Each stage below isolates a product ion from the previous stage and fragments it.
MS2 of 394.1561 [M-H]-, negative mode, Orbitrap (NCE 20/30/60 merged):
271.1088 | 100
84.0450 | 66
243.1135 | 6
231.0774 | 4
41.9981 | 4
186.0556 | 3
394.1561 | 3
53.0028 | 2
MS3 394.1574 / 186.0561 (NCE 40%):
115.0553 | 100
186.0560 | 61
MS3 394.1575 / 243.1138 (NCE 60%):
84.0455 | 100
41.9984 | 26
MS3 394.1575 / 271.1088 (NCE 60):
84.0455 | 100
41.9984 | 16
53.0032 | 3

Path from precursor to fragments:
C22H21FN3O3-, minus C11H13FN2O gives C11H8NO2-
C22H21FN3O3-, minus C8H6FNO gives C14H15N2O2-
C22H21FN3O3-, minus C7H6FN gives C15H15N2O3-
{"formula": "C22H22FN3O3", "smiles": "O=C(Nc1ccc(CN2CCCC2=O)cc1)C1CC(=O)N(c2ccccc2F)C1"}
